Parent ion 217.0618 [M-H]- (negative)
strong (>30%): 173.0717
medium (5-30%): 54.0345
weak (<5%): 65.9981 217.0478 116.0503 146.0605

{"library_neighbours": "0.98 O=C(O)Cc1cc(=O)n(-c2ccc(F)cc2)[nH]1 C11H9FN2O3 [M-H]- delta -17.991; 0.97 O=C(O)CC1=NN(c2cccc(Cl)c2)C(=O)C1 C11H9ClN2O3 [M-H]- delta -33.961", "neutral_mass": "218.0691", "formula": "C11H10N2O3", "fragments": "173.0717 C10H9N2O-, 65.9981 C3NO-, 54.0345 C3H4N-", "groups": "carboxylic acid, lactam, benzene ring", "smiles": "O=C(O)CC1=NN(c2ccccc2)C(=O)C1", "instrument": "Orbitrap ID-X", "collision_energy": "NCE 20%"}
